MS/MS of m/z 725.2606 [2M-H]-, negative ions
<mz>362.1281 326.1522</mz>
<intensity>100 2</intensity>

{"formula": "C18H22ClN3O3", "precursor_ion": "C36H43Cl2N6O6-", "rdbe": "9", "instrument": "Bruker timsTOF Pro 2", "collision_energy": "20/40/60 eV combined", "ccs": "255.8"}
